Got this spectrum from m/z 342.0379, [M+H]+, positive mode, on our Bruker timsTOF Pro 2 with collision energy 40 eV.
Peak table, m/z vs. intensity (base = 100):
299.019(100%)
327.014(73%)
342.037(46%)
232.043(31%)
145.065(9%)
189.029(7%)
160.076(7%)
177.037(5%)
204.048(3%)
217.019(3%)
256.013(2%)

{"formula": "C16H11N3O2S2", "smiles": "COc1ccc(-c2cc3nc(-c4nccs4)[nH]c(=O)c3s2)cc1", "name": "6-(4-methoxyphenyl)-2-(1,3-thiazol-2-yl)-3H,4H-thieno[3,2-d]pyrimidin-4-one"}
